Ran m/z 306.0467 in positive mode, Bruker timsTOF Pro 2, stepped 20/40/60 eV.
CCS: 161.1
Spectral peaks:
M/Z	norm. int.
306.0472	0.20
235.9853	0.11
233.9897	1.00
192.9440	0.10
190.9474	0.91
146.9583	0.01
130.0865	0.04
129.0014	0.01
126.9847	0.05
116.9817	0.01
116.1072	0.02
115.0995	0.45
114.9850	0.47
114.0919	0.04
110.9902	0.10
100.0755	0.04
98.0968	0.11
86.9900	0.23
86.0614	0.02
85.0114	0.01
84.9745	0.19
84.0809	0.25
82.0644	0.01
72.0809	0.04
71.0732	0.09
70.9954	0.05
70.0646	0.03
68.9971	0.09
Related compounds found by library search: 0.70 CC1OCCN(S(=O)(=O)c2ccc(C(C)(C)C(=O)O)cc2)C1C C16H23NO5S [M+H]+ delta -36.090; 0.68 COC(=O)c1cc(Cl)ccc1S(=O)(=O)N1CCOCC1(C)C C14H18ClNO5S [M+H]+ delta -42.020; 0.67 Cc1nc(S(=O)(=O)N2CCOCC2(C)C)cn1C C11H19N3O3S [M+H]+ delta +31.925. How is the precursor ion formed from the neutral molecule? [M+H]+. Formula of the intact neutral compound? C11H15NO5S2. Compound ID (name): 5-[(2,3-dimethylmorpholin-4-yl)sulfonyl]thiophene-2-carboxylic acid. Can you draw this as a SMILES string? CC1OCCN(S(=O)(=O)c2ccc(C(=O)O)s2)C1C.
